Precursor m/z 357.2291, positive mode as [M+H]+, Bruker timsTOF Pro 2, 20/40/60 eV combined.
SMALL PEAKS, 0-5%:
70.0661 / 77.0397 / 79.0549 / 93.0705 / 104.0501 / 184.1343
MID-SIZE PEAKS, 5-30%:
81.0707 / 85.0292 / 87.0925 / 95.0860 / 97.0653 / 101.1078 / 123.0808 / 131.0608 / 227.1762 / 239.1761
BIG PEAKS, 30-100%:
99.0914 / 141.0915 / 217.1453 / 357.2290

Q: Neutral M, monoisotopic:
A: 356.2212
Q: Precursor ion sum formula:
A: C20H29N4O2+
Q: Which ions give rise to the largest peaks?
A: 239.1761 C13H23N2O2+; 217.1453 C12H17N4+; 141.0915 C8H13O2+; 131.0608 C8H7N2+; 123.0808 C8H11O+; 99.0914 C5H11N2+; 95.0860 C7H11+; 81.0707 C6H9+
Q: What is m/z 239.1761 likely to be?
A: C13H23N2O2+
Q: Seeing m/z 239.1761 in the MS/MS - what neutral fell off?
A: C7H6N2
Q: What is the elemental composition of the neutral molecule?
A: C20H28N4O2
Q: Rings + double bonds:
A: 9
Q: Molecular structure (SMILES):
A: O=C(CCC1CCCCO1)N1CCN(Cc2nc3ccccc3[nH]2)CC1
